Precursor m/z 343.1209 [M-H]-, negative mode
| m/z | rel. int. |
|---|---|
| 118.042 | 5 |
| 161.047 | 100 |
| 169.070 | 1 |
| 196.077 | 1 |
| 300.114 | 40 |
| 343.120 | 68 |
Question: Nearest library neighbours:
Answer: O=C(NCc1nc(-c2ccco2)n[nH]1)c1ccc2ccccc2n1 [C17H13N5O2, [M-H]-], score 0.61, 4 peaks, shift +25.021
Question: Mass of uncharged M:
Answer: 344.1273
Question: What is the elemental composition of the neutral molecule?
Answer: C20H16N4O2
Question: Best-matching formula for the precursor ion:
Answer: C20H15N4O2-
Question: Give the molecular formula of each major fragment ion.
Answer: 161.047 C7H5N4O-, 118.042 C6H4N3-
Question: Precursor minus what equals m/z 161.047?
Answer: C13H10O
Question: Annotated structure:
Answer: O=C(NCc1ccc(-c2ccc(O)cc2)cc1)c1ccc2nncn2c1
Question: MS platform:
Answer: Bruker timsTOF Pro 2
Question: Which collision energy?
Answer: 20 eV
Question: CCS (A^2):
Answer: 202.8
